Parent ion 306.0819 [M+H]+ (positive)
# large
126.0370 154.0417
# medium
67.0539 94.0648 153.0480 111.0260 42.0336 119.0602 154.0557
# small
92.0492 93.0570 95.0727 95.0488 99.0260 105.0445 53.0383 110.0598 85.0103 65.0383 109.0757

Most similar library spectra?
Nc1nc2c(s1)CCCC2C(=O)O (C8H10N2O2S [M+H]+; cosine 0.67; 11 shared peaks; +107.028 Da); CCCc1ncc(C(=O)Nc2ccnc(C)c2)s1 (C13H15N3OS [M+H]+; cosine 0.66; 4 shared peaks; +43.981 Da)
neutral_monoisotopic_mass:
305.0753
Formulas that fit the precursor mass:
C7H11F4N5O4 (-0.3 ppm), C15H16ClN3S (-2.4 ppm), C8H12F5N5S (+4.1 ppm), C9H21Cl2N3O2S (+4.8 ppm); 28 CHNOPSFCl formulas within 5 ppm
What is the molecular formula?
C15H16ClN3S
Predicted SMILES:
CC(=NNc1nc2c(s1)CCCC2)c1ccc(Cl)cc1
Which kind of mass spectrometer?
Orbitrap ID-X
Collision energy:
60% (normalized)
